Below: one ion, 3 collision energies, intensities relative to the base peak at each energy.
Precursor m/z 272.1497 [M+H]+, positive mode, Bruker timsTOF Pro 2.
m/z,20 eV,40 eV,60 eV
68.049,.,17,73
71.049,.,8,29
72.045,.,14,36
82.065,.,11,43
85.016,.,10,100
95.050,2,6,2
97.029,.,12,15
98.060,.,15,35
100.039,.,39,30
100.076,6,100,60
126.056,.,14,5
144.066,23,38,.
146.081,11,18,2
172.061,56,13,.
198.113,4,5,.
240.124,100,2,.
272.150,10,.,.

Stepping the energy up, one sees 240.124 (C12H18NO4+) lose its lead to 85.016 (C3H3NO2+).
FORMULA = C13H21NO5
SMILES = O(C)C1(CC(=O)N2CCC(OC)(C(=O)O)C2)CCC1
